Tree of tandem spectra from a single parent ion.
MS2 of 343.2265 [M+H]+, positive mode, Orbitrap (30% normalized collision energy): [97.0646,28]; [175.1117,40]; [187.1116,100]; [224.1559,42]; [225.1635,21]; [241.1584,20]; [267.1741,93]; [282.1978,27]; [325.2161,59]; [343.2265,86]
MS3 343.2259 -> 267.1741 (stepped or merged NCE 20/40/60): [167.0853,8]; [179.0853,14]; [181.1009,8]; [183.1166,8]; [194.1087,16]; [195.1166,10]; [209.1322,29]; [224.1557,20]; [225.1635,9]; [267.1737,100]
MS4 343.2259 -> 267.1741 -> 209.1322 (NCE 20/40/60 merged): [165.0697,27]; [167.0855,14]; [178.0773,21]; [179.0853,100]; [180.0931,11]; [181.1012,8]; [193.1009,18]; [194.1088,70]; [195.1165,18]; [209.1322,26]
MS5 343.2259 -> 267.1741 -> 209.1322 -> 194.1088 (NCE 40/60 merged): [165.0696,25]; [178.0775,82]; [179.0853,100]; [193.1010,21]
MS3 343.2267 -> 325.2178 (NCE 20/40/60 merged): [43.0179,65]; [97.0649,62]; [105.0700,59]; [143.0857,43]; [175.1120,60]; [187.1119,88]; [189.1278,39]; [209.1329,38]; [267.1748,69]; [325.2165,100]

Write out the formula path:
C22H31O3+ -(C3H8O2)-> C19H23O+ -(C3H6O)-> C16H17+ -(CH3)-> C15H14+
C22H31O3+ -(H2O)-> C22H29O2+
Q: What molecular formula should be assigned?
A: C22H30O3
Q: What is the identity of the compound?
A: megestrol
Q: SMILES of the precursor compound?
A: CC(=O)C1(O)CCC2C3C=C(C)C4=CC(=O)CCC4(C)C3CCC21C
